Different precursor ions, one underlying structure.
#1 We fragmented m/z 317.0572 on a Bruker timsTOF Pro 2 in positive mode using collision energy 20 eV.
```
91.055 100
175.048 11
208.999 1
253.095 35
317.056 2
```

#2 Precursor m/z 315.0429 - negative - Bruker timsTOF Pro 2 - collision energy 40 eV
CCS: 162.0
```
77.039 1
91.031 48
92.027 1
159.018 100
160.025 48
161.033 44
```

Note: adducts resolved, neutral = 316.0499 from 317.0572 as [M+H]+; 316.0502 from 315.0429 as [M-H]-.
Question: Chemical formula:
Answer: C13H11F3N2O2S
Question: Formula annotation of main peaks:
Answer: from the [M+H]+ precursor, 91.055 C7H7+
Question: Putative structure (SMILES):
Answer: C(c1ccccc1)S(=O)(=O)Nc1cccc(C(F)(F)F)n1
